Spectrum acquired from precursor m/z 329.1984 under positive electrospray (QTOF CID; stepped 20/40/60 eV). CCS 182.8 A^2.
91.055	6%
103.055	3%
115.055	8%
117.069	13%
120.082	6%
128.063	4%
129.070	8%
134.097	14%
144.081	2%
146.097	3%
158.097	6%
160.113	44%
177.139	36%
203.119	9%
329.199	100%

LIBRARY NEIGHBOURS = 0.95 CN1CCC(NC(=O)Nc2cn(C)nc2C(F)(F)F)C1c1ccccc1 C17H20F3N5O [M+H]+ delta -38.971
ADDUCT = [M+H]+
CANDIDATE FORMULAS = C12H30Cl2N6 (+0.7 ppm), C11H24N10S (+1.6 ppm), C10H26ClFN8O (+2.8 ppm), C18H24N4O2 (+3.6 ppm), C15H30F2O3S (+8.4 ppm); 27 CHNOPSFCl formulas within 10 ppm
FORMULA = C18H24N4O2
FRAGMENTS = 203.119 C12H15N2O+; 177.139 C11H17N2+; 160.113 C11H14N+; 134.097 C9H12N+; 129.070 C10H9+; 120.082 C8H10N+; 117.069 C9H9+; 115.055 C9H7+
RDBE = 9
GROUPS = tertiary amine; urea; benzene ring; pyrrolidine
NAME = 3-(5-ethyl-3-methyl-1,2-oxazol-4-yl)-1-(1-methyl-2-phenylpyrrolidin-3-yl)urea
SMILES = CCc1onc(C)c1NC(=O)NC1CCN(C)C1c1ccccc1
